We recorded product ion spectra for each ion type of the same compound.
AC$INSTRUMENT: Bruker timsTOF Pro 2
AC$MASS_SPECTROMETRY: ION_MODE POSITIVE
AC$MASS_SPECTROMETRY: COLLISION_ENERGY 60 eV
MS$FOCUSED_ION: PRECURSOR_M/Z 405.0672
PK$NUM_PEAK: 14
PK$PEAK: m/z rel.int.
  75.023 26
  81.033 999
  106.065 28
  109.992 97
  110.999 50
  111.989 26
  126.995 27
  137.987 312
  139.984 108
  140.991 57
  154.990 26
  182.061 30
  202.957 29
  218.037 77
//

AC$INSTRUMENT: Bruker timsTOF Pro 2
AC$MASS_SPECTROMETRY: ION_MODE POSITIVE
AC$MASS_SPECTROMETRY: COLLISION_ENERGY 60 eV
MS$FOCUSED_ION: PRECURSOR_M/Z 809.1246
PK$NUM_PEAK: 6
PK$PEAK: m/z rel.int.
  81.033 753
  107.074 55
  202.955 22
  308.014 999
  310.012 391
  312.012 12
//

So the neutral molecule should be 404.0599 from 405.0672 as [M+H]+, 404.0587 from 809.1246 as [2M+H]+.
1. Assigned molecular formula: C19H17ClN2O4S
2. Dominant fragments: from the [M+H]+ precursor, 218.037 C12H9ClNO+; 182.061 C12H8NO+; 110.999 C6H4Cl+; 81.033 C5H5O+
3. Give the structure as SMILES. CN(c1ccccc1)S(=O)(=O)c1ccc(Cl)c(C(=O)NCc2ccco2)c1
4. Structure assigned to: 2-chloro-N-[(furan-2-yl)methyl]-5-[methyl(phenyl)sulfamoyl]benzamide
